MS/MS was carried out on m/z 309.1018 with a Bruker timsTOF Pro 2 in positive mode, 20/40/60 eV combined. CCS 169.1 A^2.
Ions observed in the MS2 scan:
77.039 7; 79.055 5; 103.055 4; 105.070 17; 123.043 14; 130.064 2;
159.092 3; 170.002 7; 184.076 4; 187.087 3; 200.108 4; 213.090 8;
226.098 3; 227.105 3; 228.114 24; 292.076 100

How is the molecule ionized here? [M+H]+. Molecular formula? C13H16N4O3S. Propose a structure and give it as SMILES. Cc1ccc(C)c(S(=O)(=O)Nc2n[nH]c(C)c2C(N)=O)c1.
